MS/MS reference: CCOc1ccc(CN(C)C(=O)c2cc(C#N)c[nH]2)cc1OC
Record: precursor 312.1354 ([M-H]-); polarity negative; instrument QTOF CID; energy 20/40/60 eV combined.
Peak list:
312.1359 100 C17H18N3O3-
150.0563 27
90.0230 24 C5H2N2-
268.0734 15 C14H10N3O3-
149.0487 15
135.0328 15
118.0181 13 C6H2N2O-
134.0251 10
283.0966 9 C15H13N3O3-
164.0718 5 C9H10NO2-
137.0244 4
194.0735 2
